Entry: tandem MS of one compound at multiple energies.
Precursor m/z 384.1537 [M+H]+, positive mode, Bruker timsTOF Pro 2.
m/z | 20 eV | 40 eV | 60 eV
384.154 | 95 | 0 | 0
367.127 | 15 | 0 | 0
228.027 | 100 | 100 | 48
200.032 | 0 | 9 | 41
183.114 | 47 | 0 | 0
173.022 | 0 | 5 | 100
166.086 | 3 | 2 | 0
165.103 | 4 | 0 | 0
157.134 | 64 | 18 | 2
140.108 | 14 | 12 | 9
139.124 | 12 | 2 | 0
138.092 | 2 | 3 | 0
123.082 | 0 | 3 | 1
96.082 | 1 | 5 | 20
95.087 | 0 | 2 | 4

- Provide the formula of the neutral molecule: C18H20F3N3O3
- Give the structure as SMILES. NC(=O)CCC1CCCN(C(=O)c2cc3ccc(OC(F)(F)F)cc3[nH]2)C1
